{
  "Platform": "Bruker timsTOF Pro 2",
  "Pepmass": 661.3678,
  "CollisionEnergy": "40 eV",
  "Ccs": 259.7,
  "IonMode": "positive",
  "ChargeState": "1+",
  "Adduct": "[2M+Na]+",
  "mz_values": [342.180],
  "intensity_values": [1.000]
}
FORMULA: C17H25N3O3
